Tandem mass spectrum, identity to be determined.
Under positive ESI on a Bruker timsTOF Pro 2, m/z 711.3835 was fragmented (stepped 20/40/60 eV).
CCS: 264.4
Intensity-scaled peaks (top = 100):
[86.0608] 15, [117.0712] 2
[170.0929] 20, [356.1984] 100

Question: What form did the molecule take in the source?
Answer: [2M+H]+
Question: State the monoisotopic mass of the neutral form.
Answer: 355.1896
Question: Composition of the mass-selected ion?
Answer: C40H51N6O6+
Question: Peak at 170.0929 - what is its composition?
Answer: C7H12N3O2+
Question: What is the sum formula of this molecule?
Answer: C20H25N3O3
Question: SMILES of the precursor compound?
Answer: C(C)(C)c1ccc(C=CCC(=O)N2CC(O)CC2c2nnc(C)o2)cc1
